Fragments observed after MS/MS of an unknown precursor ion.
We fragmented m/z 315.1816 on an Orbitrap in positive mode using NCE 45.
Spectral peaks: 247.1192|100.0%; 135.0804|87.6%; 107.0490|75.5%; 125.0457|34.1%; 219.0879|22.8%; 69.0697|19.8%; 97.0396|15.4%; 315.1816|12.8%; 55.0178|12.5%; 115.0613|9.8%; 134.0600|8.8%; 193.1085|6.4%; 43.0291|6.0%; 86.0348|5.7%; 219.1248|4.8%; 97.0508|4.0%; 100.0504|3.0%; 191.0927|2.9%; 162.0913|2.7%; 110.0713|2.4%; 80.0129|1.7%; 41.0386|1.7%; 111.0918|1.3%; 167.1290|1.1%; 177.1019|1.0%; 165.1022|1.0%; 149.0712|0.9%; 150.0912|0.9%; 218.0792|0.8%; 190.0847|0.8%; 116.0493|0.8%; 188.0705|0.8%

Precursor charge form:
[M+H]+
What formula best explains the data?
C17H22N4O2
Assigned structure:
CCOc1ccc(Cc2n[nH]c(NC3CCCC3)nc2=O)cc1
Proper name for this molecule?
3-(cyclopentylamino)-6-(4-ethoxybenzyl)-1,2,4-triazin-5(4H)-one
